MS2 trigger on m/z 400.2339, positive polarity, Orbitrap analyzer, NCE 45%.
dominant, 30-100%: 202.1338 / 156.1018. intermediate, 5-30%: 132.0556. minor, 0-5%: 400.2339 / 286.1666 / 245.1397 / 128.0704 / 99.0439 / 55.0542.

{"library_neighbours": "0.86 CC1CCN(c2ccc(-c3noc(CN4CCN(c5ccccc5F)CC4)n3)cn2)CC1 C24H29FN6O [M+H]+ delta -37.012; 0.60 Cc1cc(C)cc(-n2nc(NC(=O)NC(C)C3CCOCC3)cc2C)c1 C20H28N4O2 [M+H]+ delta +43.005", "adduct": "[M+H]+", "formula": "C21H29N5O3", "fragments": "156.1018 C8H14NO2+; 132.0556 C7H6N3+; 55.0542 C4H7+", "rdbe": "10", "class": "Organoheterocyclic compounds / Azaspirodecane derivatives", "smiles": "CC1CCCN(c2ccc(-c3noc(CN4CCC5(CC4)OCCO5)n3)cn2)C1", "name": "8-({3-[6-(3-methylpiperidin-1-yl)pyridin-3-yl]-1,2,4-oxadiazol-5-yl}methyl)-1,4-dioxa-8-azaspiro[4.5]decane"}
